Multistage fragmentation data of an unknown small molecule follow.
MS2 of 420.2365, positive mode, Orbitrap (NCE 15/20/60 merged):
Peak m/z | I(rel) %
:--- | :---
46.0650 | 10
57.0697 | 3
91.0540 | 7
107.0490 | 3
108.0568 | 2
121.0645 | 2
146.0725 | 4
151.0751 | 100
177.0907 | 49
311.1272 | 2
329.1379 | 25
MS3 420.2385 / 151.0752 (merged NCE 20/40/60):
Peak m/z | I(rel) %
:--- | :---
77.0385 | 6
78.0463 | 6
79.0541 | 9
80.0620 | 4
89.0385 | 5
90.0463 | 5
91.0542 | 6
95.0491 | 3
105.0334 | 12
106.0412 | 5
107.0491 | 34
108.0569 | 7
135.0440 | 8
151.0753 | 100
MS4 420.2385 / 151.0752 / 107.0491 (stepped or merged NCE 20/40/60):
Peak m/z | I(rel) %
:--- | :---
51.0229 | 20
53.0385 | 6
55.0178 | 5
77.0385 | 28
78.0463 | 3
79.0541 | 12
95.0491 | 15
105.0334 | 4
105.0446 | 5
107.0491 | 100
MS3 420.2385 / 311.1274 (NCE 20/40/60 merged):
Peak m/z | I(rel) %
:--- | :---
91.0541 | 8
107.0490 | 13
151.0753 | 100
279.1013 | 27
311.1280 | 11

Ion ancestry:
C23H34NO6+, minus C14H23NO4 gives C9H11O2+, minus C2H4O gives C7H7O+
C23H34NO6+, minus C4H15NO2 gives C19H19O4+
Q: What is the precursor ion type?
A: [M+NH4]+
Q: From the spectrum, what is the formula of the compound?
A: C23H30O6
Q: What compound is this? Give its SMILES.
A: COc1ccc(CCC(O)c2cccc(OCC(=O)OC(C)(C)C)c2)cc1OC
